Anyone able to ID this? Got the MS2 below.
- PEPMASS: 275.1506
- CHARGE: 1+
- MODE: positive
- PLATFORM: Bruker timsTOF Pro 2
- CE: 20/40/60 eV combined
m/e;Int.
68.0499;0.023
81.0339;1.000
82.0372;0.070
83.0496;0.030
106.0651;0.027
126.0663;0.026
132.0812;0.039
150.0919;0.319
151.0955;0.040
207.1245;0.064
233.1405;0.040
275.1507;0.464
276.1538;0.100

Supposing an [M+H]+ ion, M works out to 275.1506 - 1.0073 = 274.1433 Da.
Filtering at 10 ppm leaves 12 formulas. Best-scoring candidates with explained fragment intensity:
C14H18N4O2 +1.3 ppm, 88%
C9H19ClN8 +4.4 ppm, 86%
C12H23N2O3P -4.8 ppm, 86%
Most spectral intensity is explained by C14H18N4O2; it sits at +1.3 ppm with RDBE 8.
Main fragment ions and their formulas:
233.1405 C12H17N4O+, loss of ketene (C2H2O)
207.1245 C10H15N4O+, loss of C4H4O
150.0919 C9H12NO+, loss of C5H7N3O
132.0812 C9H10N+, loss of C5H9N3O2
81.0339 C5H5O+, loss of C9H14N4O
Candidate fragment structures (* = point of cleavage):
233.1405 *Nc1ccn(C2CCN(Cc3ccco3)C2)n1
207.1245 *CN1CCC(n2ccc(NC(C)=O)n2)C1
150.0919 *C1CCN(Cc2ccco2)C1
81.0339 *Cc1ccco1
The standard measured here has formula C14H18N4O2 and structure CC(=O)Nc1ccn(C2CCN(Cc3ccco3)C2)n1.
